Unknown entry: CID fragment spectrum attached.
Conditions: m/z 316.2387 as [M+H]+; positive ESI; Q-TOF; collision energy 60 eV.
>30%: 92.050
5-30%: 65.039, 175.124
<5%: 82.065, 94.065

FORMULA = C19H29N3O
SMILES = CCC1(CNC(=O)C2CCCCN2Cc2cccnc2)CCC1
NAME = N-[(1-ethylcyclobutyl)methyl]-1-[(pyridin-3-yl)methyl]piperidine-2-carboxamide
